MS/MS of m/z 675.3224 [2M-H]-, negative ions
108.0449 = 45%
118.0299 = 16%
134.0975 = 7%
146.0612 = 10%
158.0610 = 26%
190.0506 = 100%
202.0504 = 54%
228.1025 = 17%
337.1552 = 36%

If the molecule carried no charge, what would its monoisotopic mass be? 338.1630
What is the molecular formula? C20H22N2O3
Best-matching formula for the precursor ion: C40H43N4O6-
Main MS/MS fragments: 337.1552 C20H21N2O3-; 228.1025 C14H14NO2-; 202.0504 C11H8NO3-; 190.0506 C10H8NO3-; 158.0610 C10H8NO-; 146.0612 C9H8NO-; 118.0299 C7H4NO-; 108.0449 C6H6NO-
Anyone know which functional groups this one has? amide; lactam; phenol; benzene ring
Give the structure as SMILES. CC(C)c1cccc(N2CC(C(=O)Nc3ccccc3O)CC2=O)c1
Instrument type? Bruker timsTOF Pro 2
Collision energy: 60 eV
CCS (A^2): 247.7
